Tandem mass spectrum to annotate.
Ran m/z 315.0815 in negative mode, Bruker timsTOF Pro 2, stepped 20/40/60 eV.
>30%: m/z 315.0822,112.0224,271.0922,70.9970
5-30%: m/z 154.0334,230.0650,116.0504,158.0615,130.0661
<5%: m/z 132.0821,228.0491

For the [M-H]- case the neutral comes to 315.0815 + 1.0073 = 316.0888 Da.
Accurate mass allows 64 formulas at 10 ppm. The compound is C16H16N2O3S (+1.9 ppm, 10 rings plus double bonds).
Fragment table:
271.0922 C15H15N2OS-, loss of carbon dioxide (CO2)
230.0650 C13H12NOS-, loss of C3H3NO2
158.0615 C10H8NO-, loss of C6H7NO2S
154.0334 C7H8NOS-, loss of C9H7NO2
130.0661 C9H8N-, loss of C7H7NO3S
116.0504 C8H6N-, loss of C8H9NO3S
112.0224 C5H6NS-, loss of C11H9NO3
Fragment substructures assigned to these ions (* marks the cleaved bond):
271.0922 *CC1CN(C(=O)c2sc(C)nc2C)c2ccccc21
130.0661 *CC1CN(*)c2ccccc21
116.0504 *C1CN(*)c2ccccc21
112.0224 *c1sc(C)nc1C
Thus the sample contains 2-[1-(2,4-dimethyl-1,3-thiazole-5-carbonyl)-2,3-dihydro-1H-indol-3-yl]acetic acid (C16H16N2O3S), drawn as Cc1nc(C)c(C(=O)N2CC(CC(=O)O)c3ccccc32)s1.
